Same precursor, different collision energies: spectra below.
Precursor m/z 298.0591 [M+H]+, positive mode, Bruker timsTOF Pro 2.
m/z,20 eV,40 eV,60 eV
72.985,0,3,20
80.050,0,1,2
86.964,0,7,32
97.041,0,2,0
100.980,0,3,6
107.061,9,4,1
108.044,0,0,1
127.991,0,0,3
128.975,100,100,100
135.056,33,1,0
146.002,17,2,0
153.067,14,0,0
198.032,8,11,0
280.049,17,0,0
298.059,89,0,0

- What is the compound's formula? C12H12ClN3O4
- Resolved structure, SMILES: O=C(NC1COCC1Oc1cn[nH]c1)c1ccoc1Cl
